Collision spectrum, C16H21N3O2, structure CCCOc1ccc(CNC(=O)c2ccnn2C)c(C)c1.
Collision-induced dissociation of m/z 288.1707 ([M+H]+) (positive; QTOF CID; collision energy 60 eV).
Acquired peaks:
121.0652  100.0 C8H9O+; 77.0392  36.6 C6H5+; 91.0547  26.4 C7H7+; 103.0547  9.7 C8H7+; 93.0704  5.1 C7H9+; 83.0609  3.3 C4H7N2+; 109.0402  2.0 C5H5N2O+
CCS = 184.8
